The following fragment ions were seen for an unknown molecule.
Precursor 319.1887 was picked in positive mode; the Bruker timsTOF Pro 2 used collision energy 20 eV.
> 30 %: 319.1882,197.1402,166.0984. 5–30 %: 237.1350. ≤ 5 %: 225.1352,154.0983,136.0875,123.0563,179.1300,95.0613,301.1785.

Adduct [M+H]+ -> M = 319.1887 - 1.0073 = 318.1814 Da
Accurate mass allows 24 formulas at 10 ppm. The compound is C15H22N6O2 (+3.1 ppm, 8 rings plus double bonds).
Interpreting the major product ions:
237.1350 C11H17N4O2+, loss of C4H6N2
197.1402 C9H17N4O+, loss of C6H6N2O
166.0984 C8H12N3O+, loss of C7H11N3O
The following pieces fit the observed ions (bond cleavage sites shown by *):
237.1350 *CC(=O)N(C)CC1OCCC1c1nc(C)n[nH]1
197.1402 *N(C)CC1OCCC1c1nc(C)n[nH]1
Taken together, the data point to Cc1n[nH]c(C2CCOC2CN(C)C(=O)Cn2nccc2C)n1 (C15H22N6O2).
